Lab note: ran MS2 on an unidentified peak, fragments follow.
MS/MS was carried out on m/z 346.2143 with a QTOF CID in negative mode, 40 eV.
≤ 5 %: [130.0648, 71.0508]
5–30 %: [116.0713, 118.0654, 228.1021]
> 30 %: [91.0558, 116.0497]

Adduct [M-H]- -> M = 346.2143 + 1.0073 = 347.2216 Da
Accurate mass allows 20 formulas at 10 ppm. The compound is C19H29N3O3 (+2.0 ppm, 7 rings plus double bonds).
With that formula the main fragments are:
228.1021 C14H14NO2-, loss of C5H14N2O
118.0654 C8H8N-, loss of C11H20N2O3
116.0713 C5H10NO2-, loss of C14H18N2O
116.0497 C8H6N-, loss of C11H22N2O3
91.0558 C7H7-, loss of C12H21N3O3
Formula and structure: C19H29N3O3; CC(C)C(O)C(=O)NC(Cc1ccccc1)C(=O)N1CCN(C)CC1
